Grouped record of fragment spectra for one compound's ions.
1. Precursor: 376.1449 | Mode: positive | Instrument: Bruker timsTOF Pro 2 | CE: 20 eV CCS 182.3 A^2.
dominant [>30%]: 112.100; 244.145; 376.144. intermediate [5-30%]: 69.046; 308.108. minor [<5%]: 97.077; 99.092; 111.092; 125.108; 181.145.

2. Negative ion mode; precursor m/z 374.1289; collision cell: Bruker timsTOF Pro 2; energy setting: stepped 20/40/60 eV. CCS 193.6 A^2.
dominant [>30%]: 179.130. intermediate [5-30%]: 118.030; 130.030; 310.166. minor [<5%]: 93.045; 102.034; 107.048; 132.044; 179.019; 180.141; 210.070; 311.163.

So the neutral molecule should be 375.1376 from 376.1449 as [M+H]+, 375.1362 from 374.1289 as [M-H]-.
Q: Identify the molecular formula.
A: C17H21N5O3S
Q: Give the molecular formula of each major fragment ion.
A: from the [M-H]- precursor, 179.130 C9H15N4-, 130.030 C8H4NO-, 118.030 C7H4NO-, 102.034 C7H4N-, 93.045 C5H5N2-
Q: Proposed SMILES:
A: CCN1CCN(S(=O)(=O)Cc2noc3ccccc23)CC1c1ncc[nH]1
